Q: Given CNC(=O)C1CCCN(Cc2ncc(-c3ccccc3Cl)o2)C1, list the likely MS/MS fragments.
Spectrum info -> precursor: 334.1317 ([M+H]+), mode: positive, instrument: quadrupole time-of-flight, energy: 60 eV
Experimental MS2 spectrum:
# large, >30%
112.076 137.016 84.081 155.119
# medium, 5-30%
96.081 102.047 101.039 138.995 124.076 70.065
# small, <5%
98.097
CCS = 179.7
